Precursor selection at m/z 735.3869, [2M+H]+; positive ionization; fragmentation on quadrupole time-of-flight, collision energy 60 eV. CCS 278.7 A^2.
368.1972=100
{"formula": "C21H25N3O3", "fragments": "368.1972 C21H26N3O3+"}
